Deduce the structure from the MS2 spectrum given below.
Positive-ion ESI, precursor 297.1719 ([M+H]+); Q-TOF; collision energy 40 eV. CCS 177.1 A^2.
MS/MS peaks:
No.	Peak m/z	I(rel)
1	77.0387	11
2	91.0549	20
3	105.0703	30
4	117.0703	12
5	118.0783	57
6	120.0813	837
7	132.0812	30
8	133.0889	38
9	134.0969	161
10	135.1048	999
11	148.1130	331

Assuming [M+H]+, what neutral mass results? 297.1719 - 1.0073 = 296.1646 Da.
Note: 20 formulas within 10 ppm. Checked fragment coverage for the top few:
C14H21FN4O2 -0.8 ppm, 100%
C17H20N4O +3.1 ppm, 100%
C10H17FN10 +8.3 ppm, 100%
C17H20N4O and C10H17FN10 tie on the fragments. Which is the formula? C17H20N4O (+3.1 ppm, RDBE 10).
The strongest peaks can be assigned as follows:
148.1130 C10H14N+, loss of C7H7N3O
135.1048 C9H13N+, loss of C8H8N3O
134.0969 C9H12N+, loss of C8H9N3O
120.0813 C8H10N+, loss of C9H11N3O
118.0783 C9H10+, loss of C8H11N4O
With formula C17H20N4O, the structure that explains the spectrum is Cc1ccc(C)c(N(C)Cc2cc(-c3cnn(C)c3)no2)c1.
